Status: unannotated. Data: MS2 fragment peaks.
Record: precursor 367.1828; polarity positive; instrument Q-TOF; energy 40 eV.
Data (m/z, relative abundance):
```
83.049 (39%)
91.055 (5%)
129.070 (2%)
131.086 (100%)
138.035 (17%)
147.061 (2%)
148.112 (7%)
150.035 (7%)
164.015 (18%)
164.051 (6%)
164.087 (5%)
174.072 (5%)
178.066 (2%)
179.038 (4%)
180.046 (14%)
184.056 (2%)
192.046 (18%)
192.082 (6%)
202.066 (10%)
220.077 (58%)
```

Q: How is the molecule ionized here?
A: [M+H]+
Q: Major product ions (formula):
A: 220.077 C12H11FNO2+; 131.086 C10H11+; 83.049 C5H7O+
Q: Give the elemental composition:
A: C22H23FN2O2
Q: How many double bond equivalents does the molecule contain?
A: 12
Q: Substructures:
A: amide; benzene ring; aryl fluoride
Q: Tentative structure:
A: C1CC(NC(=O)c2cc(F)ccc2NC(=O)C2CC2C)Cc2ccccc21
